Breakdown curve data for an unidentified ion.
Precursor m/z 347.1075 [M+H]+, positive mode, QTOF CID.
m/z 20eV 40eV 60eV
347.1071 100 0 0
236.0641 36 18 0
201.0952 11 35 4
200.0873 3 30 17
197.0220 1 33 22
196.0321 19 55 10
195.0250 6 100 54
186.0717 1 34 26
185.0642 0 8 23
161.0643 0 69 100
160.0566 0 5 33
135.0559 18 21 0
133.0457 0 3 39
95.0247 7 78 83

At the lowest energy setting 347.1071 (C17H17ClFN4O+) is the base peak; at the highest, 161.0643 (C10H8FN+) is.
Q: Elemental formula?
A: C17H16ClFN4O
Q: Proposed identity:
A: N-[2-(5-chloro-7-fluoro-1H-indol-3-yl)ethyl]-1-cyclopropyl-1H-pyrazole-5-carboxamide
Q: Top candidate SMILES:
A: O=C(NCCc1c[nH]c2c(F)cc(Cl)cc12)c1ccnn1C1CC1
